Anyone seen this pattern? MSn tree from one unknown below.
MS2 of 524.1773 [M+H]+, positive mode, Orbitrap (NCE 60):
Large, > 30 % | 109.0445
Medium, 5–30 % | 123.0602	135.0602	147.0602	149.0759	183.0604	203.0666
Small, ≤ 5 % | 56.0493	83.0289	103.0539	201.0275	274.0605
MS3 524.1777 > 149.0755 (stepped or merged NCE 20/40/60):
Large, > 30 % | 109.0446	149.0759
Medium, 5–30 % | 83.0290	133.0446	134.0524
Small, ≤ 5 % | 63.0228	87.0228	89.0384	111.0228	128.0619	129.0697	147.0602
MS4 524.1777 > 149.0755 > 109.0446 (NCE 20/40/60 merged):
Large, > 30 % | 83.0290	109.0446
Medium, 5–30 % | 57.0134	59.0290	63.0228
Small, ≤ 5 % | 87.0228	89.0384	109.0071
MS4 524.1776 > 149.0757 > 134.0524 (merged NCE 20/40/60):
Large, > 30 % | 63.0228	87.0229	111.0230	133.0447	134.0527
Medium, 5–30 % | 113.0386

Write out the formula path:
C28H28ClF5NO+ -(C18H18ClF4NO)-> C10H10F+ -(C3H4)-> C7H6F+
C28H28ClF5NO+ -(C18H18ClF4NO)-> C10H10F+ -(CH3)-> C9H7F+
1. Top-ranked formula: C28H27ClF5NO
2. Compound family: Diphenylmethanes
3. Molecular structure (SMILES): OC1(c2ccc(Cl)c(C(F)(F)F)c2)CCN(CCCC(c2ccc(F)cc2)c2ccc(F)cc2)CC1
4. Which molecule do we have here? Penfluridol
